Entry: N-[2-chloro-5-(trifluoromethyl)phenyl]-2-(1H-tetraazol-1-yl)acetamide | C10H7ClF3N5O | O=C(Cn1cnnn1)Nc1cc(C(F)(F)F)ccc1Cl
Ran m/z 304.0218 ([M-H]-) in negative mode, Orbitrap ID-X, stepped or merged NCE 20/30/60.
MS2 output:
304.0207 (100), 276.0146 (11), 240.0380 (86), 213.0272 (24), 212.0432 (32), 193.9981 (52), 186.0163 (41), 185.0322 (11), 166.0100 (12), 158.0214 (43), 146.0040 (9), 138.0153 (16)
